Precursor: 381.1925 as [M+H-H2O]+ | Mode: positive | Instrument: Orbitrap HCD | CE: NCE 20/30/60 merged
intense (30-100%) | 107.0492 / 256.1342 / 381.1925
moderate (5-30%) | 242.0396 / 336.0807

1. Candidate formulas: C21H26N4O4 (+1.0 ppm), C15H27N8O3P (+3.6 ppm), C17H34O8S (-4.1 ppm), C20H30O8 (+4.3 ppm), C11H24F6N8O (-4.9 ppm); 46 CHNOPSFCl formulas within 5 ppm
2. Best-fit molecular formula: C21H26N4O4
3. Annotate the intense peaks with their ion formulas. 256.1342 C16H18NO2+; 107.0492 C7H7O+
4. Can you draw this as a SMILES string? CC(=O)Nc1cnn(C2CCN(C(=O)COc3cccc4c3OC(C)(C)C4)C2)c1
